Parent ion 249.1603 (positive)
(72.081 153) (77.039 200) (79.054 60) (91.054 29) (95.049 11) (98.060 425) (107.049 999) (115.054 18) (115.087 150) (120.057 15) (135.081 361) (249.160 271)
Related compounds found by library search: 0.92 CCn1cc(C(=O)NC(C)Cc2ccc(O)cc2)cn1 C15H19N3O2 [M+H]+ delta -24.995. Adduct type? [M+H]+. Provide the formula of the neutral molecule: C14H20N2O2. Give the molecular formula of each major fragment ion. 135.081 C9H11O+; 107.049 C7H7O+; 98.060 C5H8NO+. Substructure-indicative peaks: 107.049 = hydroxybenzyl; 91.054 = benzyl/tropylium; 77.039 = phenyl. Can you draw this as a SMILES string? CC(Cc1ccc(O)cc1)NC(=O)N1CCCC1. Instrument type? Bruker timsTOF Pro 2. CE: stepped 20/40/60 eV. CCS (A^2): 155.7.
